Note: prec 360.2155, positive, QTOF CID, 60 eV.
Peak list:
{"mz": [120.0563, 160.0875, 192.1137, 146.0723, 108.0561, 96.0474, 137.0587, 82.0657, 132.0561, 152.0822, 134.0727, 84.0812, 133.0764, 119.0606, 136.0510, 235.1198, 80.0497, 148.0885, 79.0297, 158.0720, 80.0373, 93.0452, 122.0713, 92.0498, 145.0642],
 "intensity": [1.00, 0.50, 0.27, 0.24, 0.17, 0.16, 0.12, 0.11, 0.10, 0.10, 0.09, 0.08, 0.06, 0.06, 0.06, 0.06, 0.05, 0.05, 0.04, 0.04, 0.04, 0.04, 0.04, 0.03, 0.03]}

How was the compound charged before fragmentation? [M+H]+
Empirical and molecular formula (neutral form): C17H25N7O2
Annotation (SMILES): CCc1c(C(=O)NCC2CC(OC)CN2c2ccncn2)nnn1CC
